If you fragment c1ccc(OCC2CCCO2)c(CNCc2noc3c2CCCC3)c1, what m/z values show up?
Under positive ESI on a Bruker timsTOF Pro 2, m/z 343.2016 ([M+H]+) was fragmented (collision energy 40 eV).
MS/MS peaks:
# mass/charge;rel_int;annotation
83.049;15;C5H7O+
84.057;4;C5H8O+
91.055;24;C7H7+
105.070;14;C8H9+
107.049;4;C7H7O+
109.065;12;C7H9O+
117.071;9;C9H9+
119.086;46;C9H11+
121.065;34;C8H9O+
129.070;9;C10H9+
131.086;5;C10H11+
132.058;8;C9H8O+
145.065;21;C10H9O+
145.102;6;C11H13+
147.081;100;C10H11O+
173.096;5;C12H13O+
